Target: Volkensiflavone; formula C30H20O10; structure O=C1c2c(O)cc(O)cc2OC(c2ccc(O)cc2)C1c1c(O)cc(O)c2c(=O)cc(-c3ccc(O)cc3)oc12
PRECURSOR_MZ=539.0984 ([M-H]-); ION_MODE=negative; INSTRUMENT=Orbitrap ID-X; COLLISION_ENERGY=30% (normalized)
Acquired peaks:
High (>30%) | 151.0036
Mid (5-30%) | 413.0641 387.0850 125.0244
Low (<5%) | 107.0139
